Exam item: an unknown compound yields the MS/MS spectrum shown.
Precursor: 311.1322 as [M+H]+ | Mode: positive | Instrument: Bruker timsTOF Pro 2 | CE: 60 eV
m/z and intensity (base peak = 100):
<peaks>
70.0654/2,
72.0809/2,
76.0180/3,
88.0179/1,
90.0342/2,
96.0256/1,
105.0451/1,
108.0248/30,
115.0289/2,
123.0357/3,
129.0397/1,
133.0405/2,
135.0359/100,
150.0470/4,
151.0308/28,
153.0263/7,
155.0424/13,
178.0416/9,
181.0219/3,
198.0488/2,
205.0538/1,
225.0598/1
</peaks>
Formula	C14H16F2N4O2
Smiles	CC(=O)NC(c1nc(-c2ccc(C(F)F)nc2)no1)C(C)C
